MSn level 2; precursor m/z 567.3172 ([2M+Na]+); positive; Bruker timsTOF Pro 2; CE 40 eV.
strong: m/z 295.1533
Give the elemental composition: C15H20N4O. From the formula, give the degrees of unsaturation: 8.
